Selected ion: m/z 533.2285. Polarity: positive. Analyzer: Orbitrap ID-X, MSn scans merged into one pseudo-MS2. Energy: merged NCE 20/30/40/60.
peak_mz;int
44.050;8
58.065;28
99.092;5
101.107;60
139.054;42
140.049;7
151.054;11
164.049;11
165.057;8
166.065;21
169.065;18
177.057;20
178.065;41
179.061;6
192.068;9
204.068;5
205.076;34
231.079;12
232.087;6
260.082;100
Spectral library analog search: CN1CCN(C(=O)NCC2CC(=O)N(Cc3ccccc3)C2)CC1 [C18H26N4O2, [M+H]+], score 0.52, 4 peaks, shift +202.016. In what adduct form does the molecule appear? [M+H]+. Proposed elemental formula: C29H27F3N6O. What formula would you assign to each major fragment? 260.082 C16H10N3O+; 140.049 C10H6N+; 101.107 C5H13N2+; 58.065 C3H8N+; 44.050 C2H6N+. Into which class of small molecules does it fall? Benzenoids > Benzene and substituted derivatives > Anilides. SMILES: Cc1ccc(C(=O)Nc2ccc(CN3CCN(C)CC3)c(C(F)(F)F)c2)cc1C#Cc1cnc2ccnn2c1.
